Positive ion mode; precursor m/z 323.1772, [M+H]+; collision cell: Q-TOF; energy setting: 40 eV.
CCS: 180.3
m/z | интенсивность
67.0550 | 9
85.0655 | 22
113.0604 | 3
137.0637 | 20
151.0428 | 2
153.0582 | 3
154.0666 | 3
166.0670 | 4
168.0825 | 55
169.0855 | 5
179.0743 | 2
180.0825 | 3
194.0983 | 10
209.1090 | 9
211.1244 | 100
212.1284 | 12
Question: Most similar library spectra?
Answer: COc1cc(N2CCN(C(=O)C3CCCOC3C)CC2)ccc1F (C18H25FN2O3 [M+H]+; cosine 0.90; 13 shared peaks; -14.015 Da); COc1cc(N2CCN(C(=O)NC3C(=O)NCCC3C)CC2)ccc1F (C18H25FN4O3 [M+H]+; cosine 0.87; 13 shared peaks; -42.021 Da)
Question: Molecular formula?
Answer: C17H23FN2O3
Question: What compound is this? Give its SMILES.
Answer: COc1cc(N2CCN(C(=O)C3CCCOC3)CC2)ccc1F
